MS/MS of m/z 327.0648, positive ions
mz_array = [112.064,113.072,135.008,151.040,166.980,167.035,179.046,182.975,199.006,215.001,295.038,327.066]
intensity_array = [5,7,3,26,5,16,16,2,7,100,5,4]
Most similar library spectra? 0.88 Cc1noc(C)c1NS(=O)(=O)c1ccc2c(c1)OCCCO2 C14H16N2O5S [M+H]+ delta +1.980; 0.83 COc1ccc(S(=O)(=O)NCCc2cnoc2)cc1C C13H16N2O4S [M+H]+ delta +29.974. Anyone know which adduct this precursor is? [M+H]+. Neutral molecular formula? C13H14N2O6S. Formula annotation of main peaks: 295.038 C12H11N2O5S+, 215.001 C8H7O5S+, 199.006 C8H7O4S+, 166.980 C7H3O3S+, 151.040 C8H7O3+, 113.072 C5H9N2O+, 112.064 C5H8N2O+. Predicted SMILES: COC(=O)c1cc(S(=O)(=O)Nc2c(C)noc2C)ccc1O. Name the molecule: methyl 5-[(3,5-dimethyl-1,2-oxazol-4-yl)sulfamoyl]-2-hydroxybenzoate. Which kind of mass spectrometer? Bruker timsTOF Pro 2. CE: 20 eV. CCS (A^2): 174.3.
